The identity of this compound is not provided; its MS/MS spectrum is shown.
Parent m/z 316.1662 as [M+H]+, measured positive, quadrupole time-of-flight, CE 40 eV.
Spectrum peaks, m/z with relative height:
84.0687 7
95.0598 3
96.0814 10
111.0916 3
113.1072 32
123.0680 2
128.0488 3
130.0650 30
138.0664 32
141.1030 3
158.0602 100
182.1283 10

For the [M+H]+ case the neutral comes to 316.1662 - 1.0073 = 315.1589 Da.
Formula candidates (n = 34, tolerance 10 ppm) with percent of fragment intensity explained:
C8H23FN7O3P +1.7 ppm, 85%
C17H21N3O3 +2.0 ppm, 100%
C15H18FN7 -5.9 ppm, 85%
The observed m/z 141.1030 matches C7H13N2O+, which is contained in C17H21N3O3 and absent from C15H18FN7.
Going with C17H21N3O3 here - most fragments fit it, +2.0 ppm off, RDBE 9.
Fragment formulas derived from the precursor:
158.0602 C10H8NO+, loss of C7H14N2O2
130.0650 C9H8N+, loss of C8H14N2O3
113.1072 C6H13N2+, loss of C11H9NO3
96.0814 C6H10N+, loss of C11H12N2O3
84.0687 C4H8N2+, loss of C13H14NO3
So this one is 2-{3-hydroxy-1-[(2-oxo-1,2-dihydroquinolin-3-yl)methyl]piperidin-3-yl}acetamide, C17H21N3O3, with SMILES NC(=O)CC1(O)CCCN(Cc2cc3ccccc3[nH]c2=O)C1.
